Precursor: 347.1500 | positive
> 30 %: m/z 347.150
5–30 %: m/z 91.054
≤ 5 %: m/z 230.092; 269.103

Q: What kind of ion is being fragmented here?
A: [M+H]+
Q: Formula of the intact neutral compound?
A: C20H18N4O2
Q: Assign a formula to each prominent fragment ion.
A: 91.054 C7H7+
Q: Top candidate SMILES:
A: Cn1c(=O)c2c(nc(-c3ccccc3)n2C)n(Cc2ccccc2)c1=O
Q: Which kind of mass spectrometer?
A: Orbitrap ID-X
Q: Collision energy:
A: NCE 20
